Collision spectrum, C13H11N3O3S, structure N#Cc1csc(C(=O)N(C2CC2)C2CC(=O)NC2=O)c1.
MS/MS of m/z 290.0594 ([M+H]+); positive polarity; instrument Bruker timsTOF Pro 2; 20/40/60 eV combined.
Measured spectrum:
107.9908:10[C5H2NS+] 109.0766:6[C6H9N2+] 135.9857:100[C6H2NOS+]
Collision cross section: 165.5
